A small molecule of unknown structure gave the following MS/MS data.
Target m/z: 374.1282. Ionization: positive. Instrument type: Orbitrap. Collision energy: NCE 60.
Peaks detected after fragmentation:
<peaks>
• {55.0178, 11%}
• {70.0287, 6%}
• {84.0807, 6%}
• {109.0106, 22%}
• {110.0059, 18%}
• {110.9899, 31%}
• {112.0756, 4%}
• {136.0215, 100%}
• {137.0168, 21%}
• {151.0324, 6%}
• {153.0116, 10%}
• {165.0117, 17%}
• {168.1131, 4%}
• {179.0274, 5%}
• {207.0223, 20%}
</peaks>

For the [M+H]+ case the neutral comes to 374.1282 - 1.0073 = 373.1209 Da.
Against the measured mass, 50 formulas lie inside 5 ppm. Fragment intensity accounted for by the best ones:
C17H19N5O3S +0.2 ppm, 100%
C12H20ClN9OS +2.5 ppm, 100%
C14H20FN5O4S -2.9 ppm, 100%
Equal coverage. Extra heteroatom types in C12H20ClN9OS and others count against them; C17H19N5O3S stands (+0.2 ppm, RDBE 11).
Going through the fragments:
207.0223 C9H7N2O2S+, loss of C8H13N3O
165.0117 C7H5N2OS+, loss of C10H15N3O2
153.0116 C6H5N2OS+, loss of C11H15N3O2
151.0324 C7H7N2S+, loss of C10H13N3O3
137.0168 C6H5N2S+, loss of C11H15N3O3
84.0807 C5H10N+, loss of C12H10N4O3S; tetrahydropyridinium (piperidine type)
55.0178 C3H3O+, loss of C14H17N5O2S
Fragment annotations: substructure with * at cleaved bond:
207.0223 *C(=O)CCc1nnc(-c2ccsc2)o1
165.0117 *Cc1nnc(-c2ccsc2)o1
153.0116 *c1nnc(-c2ccsc2)o1
84.0807 *C1CCN(*)CC1
The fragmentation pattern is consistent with Cc1noc(C2CCN(C(=O)CCc3nnc(-c4ccsc4)o3)CC2)n1, formula C17H19N5O3S.
